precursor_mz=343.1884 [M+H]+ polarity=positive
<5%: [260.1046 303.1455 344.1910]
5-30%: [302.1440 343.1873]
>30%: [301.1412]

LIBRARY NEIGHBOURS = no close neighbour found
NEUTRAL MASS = 342.1804
FORMULA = C17H22N6O2
PRECURSOR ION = C17H23N6O2+
NEUTRAL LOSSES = C3H6 (propene) to 301.1412
SMILES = C=CCn1c(=O)c2c(nc(-n3nc(C)cc3C)n2C(C)C)n(C)c1=O
INSTRUMENT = Bruker timsTOF Pro 2
COLLISION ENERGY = 20 eV
CCS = 185.9
